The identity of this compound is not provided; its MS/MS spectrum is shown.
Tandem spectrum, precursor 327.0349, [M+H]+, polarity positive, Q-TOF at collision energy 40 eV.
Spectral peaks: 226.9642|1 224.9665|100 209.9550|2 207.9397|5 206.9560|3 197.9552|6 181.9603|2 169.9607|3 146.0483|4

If [M+H]+ is correct, the neutral compound is 327.0349 - 1.0073 = 326.0276 Da.
The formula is C13H15BrN2O3 (+3.1 ppm, RDBE 7).
Product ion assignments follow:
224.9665 C8H6BrN2O+, loss of C5H10O2
207.9397 C8H3BrNO+, loss of C5H13NO2
146.0483 C8H6N2O+, loss of C5H10BrO2
Likely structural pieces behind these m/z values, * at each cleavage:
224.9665 *n1cnc2cc(Br)ccc2c1=O
146.0483 *c1ccc2c(=O)n(*)cnc2c1
Output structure CCOCC(O)Cn1cnc2cc(Br)ccc2c1=O, formula C13H15BrN2O3.
